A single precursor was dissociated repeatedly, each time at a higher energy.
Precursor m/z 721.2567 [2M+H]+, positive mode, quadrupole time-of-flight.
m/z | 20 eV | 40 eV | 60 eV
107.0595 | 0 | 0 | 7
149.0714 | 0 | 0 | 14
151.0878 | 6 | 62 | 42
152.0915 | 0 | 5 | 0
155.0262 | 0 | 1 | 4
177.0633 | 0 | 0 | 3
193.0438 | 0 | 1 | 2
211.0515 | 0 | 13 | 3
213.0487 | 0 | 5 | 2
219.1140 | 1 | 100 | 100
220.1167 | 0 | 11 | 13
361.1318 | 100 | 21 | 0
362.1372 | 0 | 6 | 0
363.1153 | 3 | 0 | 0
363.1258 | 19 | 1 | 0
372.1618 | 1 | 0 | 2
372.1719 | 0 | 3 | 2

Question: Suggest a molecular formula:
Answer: C19H21ClN2O3
Question: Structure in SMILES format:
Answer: CC(=O)Nc1ccc(NC(=O)CCCOc2ccc(Cl)cc2C)cc1
